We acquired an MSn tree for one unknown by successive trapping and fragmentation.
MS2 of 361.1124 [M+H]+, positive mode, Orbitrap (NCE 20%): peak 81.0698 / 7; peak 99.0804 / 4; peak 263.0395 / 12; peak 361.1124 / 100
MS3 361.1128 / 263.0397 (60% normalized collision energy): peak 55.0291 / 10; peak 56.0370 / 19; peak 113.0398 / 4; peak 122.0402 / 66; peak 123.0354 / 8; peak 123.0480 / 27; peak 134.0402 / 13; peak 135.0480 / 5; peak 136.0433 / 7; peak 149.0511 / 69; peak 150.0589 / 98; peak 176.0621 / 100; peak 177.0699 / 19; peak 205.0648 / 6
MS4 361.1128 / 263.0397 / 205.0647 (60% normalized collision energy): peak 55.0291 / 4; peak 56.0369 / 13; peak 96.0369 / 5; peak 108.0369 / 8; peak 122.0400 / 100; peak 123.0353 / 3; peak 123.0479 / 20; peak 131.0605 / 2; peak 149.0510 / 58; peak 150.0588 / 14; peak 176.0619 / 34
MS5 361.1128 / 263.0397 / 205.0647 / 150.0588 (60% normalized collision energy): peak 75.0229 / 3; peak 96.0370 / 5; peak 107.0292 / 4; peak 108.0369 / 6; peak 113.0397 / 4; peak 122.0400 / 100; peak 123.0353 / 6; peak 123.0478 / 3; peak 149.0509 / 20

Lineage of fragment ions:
C17H18FN4O2S+, minus C6H10O gives C11H8FN4OS+
- From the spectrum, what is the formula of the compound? C17H17FN4O2S
- Structure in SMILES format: O=c1c2nnc(SCC3CCCOC3)n2ccn1-c1ccc(F)cc1
